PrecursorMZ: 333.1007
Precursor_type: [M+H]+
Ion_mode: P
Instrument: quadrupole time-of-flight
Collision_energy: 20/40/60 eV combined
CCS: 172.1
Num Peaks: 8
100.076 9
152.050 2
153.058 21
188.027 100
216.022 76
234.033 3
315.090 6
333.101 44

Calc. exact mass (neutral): 332.0928. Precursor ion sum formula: C17H18ClN2O3+. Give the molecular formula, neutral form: C17H17ClN2O3. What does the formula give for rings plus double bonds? 10. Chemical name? (3S,5S)-1-[2-chloro-5-(pyridin-2-yl)benzoyl]-5-(hydroxymethyl)pyrrolidin-3-ol. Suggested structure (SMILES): O=C(c1cc(-c2ccccn2)ccc1Cl)N1CC(O)CC1CO.
